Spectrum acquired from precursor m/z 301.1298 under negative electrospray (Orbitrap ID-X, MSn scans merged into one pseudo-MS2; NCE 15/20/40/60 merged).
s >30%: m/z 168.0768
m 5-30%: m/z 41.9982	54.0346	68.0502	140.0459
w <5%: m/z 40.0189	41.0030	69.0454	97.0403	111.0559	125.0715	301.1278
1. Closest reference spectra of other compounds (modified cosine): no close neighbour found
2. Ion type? [M-H]-
3. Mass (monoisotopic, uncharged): 302.1379
4. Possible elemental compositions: C10H19ClN8O (+0.1 ppm), C15H18N4O3 (-2.7 ppm), C15H21ClF2N2 (+3.1 ppm); 16 CHNOPSFCl formulas within 5 ppm
5. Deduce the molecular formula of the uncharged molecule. C15H18N4O3
6. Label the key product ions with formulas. 168.0768 C7H10N3O2-; 140.0459 C5H6N3O2-; 54.0346 C3H4N-; 41.9982 CNO-; 40.0189 C2H2N-
7. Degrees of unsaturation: 9
8. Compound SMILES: CCN(N=Cc1ccc(OC)cc1)c1cc(=O)n(C)c(=O)[nH]1
